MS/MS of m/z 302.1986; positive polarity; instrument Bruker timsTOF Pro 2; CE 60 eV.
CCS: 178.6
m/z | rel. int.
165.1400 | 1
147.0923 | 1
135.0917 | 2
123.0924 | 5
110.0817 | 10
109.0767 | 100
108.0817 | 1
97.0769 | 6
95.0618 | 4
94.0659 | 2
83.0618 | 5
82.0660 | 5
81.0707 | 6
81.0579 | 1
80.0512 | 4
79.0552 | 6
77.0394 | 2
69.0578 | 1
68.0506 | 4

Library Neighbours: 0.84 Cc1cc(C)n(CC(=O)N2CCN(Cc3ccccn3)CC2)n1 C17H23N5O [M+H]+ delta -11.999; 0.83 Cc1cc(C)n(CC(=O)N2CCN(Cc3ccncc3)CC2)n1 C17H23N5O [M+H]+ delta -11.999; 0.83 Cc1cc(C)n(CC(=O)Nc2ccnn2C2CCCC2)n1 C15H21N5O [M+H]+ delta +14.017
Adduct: [M+H]+
Neutral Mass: 301.1903
Formula: C16H23N5O
Fragments: 123.0924 C7H11N2+; 109.0767 C6H9N2+; 97.0769 C5H9N2+; 95.0618 C5H7N2+; 83.0618 C4H7N2+; 81.0707 C6H9+; 80.0512 C5H6N+
Rdbe: 8
Smiles: COc1cc(NCc2cn(C)nc2C2CCCCC2)ncn1
